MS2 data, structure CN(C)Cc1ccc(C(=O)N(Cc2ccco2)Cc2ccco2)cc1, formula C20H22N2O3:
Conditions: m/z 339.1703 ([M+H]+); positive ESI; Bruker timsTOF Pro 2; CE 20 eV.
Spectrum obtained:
strong (>30%): 122.0245 157.0656 176.0717 213.0791 294.1130 339.1709
medium (5-30%): 81.0341 118.0420 171.0814 199.0764 212.0715 266.1183
